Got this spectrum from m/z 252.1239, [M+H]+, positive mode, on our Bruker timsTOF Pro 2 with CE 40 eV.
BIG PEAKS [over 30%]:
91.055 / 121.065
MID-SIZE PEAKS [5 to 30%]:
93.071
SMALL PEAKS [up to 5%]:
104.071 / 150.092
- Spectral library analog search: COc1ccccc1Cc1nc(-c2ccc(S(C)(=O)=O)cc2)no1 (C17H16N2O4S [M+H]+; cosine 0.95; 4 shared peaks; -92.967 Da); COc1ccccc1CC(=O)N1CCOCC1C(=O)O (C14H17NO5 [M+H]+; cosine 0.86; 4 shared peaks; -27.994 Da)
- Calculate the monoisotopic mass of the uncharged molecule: 251.1158
- Formulas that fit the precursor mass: C13H17NO4 (+3.4 ppm), C11H19F2NOS (+4.3 ppm), C10H21NO4S (-10.0 ppm); 11 CHNOPSFCl formulas within 10 ppm
- Top-ranked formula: C13H17NO4
- Putative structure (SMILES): COC(=O)CCNC(=O)Cc1ccccc1OC
- Which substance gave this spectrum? methyl 3-[2-(2-methoxyphenyl)acetamido]propanoate
